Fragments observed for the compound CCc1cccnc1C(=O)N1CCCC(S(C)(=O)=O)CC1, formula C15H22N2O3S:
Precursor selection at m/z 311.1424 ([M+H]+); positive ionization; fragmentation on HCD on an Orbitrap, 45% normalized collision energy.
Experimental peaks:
79.0541	3	C6H7+
81.0698	2	C6H9+
106.0650	100	C7H8N+
124.0756	23	C7H10NO+
152.0706	18
163.0866	2	C9H11N2O+
231.1493	7	C14H19N2O+
